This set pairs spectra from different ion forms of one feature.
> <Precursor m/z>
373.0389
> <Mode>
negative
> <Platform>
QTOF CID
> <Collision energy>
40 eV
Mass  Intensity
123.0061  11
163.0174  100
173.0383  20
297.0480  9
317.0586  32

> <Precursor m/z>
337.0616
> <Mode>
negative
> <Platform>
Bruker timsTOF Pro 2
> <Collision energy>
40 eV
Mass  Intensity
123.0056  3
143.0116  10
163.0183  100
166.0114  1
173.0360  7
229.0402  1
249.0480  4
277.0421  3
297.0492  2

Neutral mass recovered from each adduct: 338.0695 from 373.0389 as [M+Cl]-, 338.0689 from 337.0616 as [M-H]-.
{"formula": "C16H10F4N2O2", "fragments": "from the [M+Cl]- precursor, 297.0480 C16H7F2N2O2-; 163.0174 C7H3F4-", "smiles": "c12cc(NC(=O)c3ccc(F)cc3C(F)(F)F)ccc1nc(C)o2"}
